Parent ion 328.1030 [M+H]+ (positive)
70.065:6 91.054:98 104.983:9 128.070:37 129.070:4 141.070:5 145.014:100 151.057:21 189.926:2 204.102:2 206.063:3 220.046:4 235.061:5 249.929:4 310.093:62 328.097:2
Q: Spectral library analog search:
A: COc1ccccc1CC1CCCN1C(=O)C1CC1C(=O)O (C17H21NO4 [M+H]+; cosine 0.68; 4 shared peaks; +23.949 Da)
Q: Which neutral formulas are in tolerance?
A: C16H14FN5S (+1.0 ppm), C12H17ClF3N3O2 (-1.3 ppm), C15H21NO3S2 (-1.7 ppm), C9H18ClN5O6 (+3.6 ppm); 27 CHNOPSFCl formulas within 5 ppm
Q: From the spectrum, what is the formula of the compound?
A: C15H21NO3S2
Q: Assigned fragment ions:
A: 310.093 C15H20NO2S2+; 220.046 C8H14NO2S2+; 206.063 C11H12NOS+; 145.014 C6H9S2+; 128.070 C6H10NO2+; 104.983 C3H5S2+; 91.054 C7H7+; 70.065 C4H8N+
Q: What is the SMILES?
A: O=C(COCc1ccccc1)NCC1(O)CSCCSC1
Q: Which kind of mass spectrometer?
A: Orbitrap ID-X
Q: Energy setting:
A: NCE 20%
